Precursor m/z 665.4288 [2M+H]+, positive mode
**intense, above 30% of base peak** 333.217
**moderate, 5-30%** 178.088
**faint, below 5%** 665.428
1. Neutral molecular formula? C19H28N2O3
2. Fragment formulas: 333.217 C19H29N2O3+; 178.088 C10H12NO2+
3. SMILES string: COc1ccc(CNC(=O)CC2CCCCCC2)cc1NC(C)=O
4. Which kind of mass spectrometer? Bruker timsTOF Pro 2
5. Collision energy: 20 eV
6. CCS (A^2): 262.6
